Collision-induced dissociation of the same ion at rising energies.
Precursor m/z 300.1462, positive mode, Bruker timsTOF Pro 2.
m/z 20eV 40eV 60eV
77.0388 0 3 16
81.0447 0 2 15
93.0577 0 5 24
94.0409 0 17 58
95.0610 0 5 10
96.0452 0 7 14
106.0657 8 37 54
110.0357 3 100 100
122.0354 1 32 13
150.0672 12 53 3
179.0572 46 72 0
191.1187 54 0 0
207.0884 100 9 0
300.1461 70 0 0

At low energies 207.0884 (C9H11N4O2+) dominates the spectrum; 110.0357 (C4H4N3O+) does so at high energies.
Ionized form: [M+H]+. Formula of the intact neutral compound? C15H17N5O2. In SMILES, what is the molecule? CN(C(=O)Nc1cn[nH]c1)C1CCN(c2ccccc2)C1=O. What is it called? 3-methyl-3-(2-oxo-1-phenylpyrrolidin-3-yl)-1-(1H-pyrazol-4-yl)urea.
